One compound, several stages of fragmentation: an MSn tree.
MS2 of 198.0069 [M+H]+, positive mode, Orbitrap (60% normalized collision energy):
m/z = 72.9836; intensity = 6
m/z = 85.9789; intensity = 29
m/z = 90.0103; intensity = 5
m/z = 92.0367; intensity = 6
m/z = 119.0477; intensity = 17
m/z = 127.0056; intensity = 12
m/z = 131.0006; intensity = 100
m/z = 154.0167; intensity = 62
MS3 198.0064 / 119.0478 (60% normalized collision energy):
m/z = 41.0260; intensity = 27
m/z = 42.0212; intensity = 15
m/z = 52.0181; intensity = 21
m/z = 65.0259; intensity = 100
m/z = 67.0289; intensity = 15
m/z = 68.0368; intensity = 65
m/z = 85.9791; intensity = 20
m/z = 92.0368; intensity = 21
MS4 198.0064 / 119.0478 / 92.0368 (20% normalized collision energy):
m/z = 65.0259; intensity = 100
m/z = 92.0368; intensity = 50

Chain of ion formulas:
C7H5ClN3O2+, minus CClO2 gives C6H5N3+, minus CHN gives C5H4N2+
{"formula": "C7H4ClN3O2", "smiles": "O=C(O)c1cnc2ncc(Cl)cn12"}
